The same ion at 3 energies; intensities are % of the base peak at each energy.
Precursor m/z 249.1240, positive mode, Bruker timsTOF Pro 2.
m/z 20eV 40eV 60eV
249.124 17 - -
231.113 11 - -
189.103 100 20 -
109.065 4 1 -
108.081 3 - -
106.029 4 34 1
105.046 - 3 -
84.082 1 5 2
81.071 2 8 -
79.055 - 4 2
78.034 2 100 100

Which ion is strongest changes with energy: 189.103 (C11H13N2O+) at the low end, 78.034 (C5H4N+) at the high end.
What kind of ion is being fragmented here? [M+H]+
Exercise: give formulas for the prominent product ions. 231.113 C13H15N2O2+, 189.103 C11H13N2O+, 106.029 C6H4NO+, 78.034 C5H4N+
Based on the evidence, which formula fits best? C13H16N2O3
Please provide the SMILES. O=C(O)CC1CCCCN1C(=O)c1ccccn1
